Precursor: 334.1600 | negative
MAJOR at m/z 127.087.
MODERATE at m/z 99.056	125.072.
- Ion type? [M-H]-
- Formula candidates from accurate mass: C17H25N3O2S (+1.6 ppm), C15H30NO3PS (-3.4 ppm), C9H24ClF2N7O2 (+7.4 ppm), C8H24F2N7O3P (+7.9 ppm), C11H25ClF3N5O (-8.0 ppm); 36 CHNOPSFCl formulas within 10 ppm
- What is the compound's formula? C17H25N3O2S
- Major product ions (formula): 127.087 C6H11N2O-; 125.072 C6H9N2O-; 99.056 C4H7N2O-
- In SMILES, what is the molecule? CNC(=O)C1CCCN1C(=O)NCc1cc2c(s1)CCCCC2
- Which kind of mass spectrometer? Bruker timsTOF Pro 2
- Collision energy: 40 eV
- CCS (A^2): 189.1
